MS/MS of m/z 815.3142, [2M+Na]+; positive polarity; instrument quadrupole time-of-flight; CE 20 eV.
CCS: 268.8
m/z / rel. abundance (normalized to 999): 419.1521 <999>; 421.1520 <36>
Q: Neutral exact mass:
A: 396.1620
Q: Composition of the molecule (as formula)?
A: C21H24N4O2S
